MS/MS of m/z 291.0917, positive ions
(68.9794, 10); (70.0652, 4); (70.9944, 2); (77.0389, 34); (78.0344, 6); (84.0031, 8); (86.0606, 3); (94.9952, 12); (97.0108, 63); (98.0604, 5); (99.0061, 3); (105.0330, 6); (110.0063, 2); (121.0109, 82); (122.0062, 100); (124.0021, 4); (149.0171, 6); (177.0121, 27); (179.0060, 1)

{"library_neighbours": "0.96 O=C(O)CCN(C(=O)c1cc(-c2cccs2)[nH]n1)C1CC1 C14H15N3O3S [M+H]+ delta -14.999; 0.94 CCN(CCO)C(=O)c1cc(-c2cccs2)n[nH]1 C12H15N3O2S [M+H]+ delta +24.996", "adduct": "[M+H]+", "neutral_mass": "290.0837", "candidate_formulas": "C13H14N4O2S (+2.3 ppm), C12H19ClN2O2S (-4.0 ppm), C15H15ClN2O2 (+7.6 ppm), C10H20F2O3S2 (+7.7 ppm); 47 CHNOPSFCl formulas within 10 ppm", "formula": "C13H14N4O2S", "fragments": "177.0121 C8H5N2OS+; 149.0171 C7H5N2S+; 98.0604 C5H8NO+; 84.0031 C4H4S+; 78.0344 C5H4N+", "diagnostic_ions": "70.0652 = pyrrolinium (proline/pyrrolidine immonium)", "groups": "amide; pyrrolidine; thiophene; pyrazole", "smiles": "NC(=O)C1CCN(C(=O)c2cc(-c3cccs3)[nH]n2)C1", "instrument": "Bruker timsTOF Pro 2", "collision_energy": "60 eV", "ccs": "167.2"}
